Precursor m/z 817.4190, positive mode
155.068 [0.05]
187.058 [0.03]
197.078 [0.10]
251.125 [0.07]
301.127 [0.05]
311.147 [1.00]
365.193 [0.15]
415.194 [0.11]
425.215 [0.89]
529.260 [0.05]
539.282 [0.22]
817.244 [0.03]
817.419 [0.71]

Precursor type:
[M+Na]+
So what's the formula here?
C38H66O17
Fragmentation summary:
539.282 C26H44NaO10+, 425.215 C20H34NaO8+, 415.194 C18H32NaO9+, 365.193 C18H30NaO6+, 311.147 C14H24NaO6+, 251.125 C12H20NaO4+, 197.078 C8H14NaO4+, 155.068 C6H12NaO3+
Predicted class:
Carboxylic acids and derivatives / Hexacarboxylic acids and derivatives
Identify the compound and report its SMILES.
CCC(C)C(OC(C)=O)C(=O)OC(C(=O)OC(C(=O)OC(C(=O)OC(C(=O)OCC(O)C(O)C(O)C(O)CO)C(C)CC)C(C)CC)C(C)CC)C(C)CC
Instrument:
Orbitrap ID-X
Collision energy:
stepped or merged NCE 20/45/60
